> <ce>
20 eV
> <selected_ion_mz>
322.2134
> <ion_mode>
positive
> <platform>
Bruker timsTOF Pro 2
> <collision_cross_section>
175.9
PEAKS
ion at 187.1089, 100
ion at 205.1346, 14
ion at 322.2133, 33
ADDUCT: [M+H]+
FORMULA: C17H27N3O3
SMILES: CCN(CCNC(=O)N1CCOCC1CO)c1ccccc1C
